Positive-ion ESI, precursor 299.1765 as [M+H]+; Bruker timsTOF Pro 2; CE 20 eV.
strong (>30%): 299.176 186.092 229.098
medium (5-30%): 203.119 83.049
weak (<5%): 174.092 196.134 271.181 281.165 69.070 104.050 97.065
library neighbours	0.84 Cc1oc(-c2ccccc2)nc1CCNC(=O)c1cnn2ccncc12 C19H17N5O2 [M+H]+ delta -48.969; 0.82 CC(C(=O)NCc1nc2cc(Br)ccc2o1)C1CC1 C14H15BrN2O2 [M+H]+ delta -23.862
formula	C18H22N2O2
precursor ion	C18H23N2O2+
fragments	229.098 C13H13N2O2+; 203.119 C12H15N2O+; 186.092 C12H12NO+; 174.092 C11H12NO+; 83.049 C5H7O+
smiles	Cc1oc(-c2ccccc2)nc1CCNC(=O)C(C)C1CC1
